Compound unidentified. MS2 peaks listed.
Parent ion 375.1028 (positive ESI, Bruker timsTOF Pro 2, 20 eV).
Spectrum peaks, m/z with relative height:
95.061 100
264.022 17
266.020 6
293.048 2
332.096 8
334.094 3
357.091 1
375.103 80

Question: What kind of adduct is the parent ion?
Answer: [M+H]+
Question: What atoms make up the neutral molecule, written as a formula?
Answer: C18H16ClFN4O2
Question: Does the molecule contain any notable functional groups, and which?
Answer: amide, benzene ring, pyridine, pyrazole, aryl fluoride, aryl chloride
Question: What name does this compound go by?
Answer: 7-chloro-1-cyclopropyl-6-fluoro-N-[(1-methyl-1H-pyrazol-3-yl)methyl]-4-oxo-1,4-dihydroquinoline-3-carboxamide
Question: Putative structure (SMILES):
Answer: c12cc(F)c(Cl)cc1n(C1CC1)cc(C(=O)NCc1ccn(C)n1)c2=O
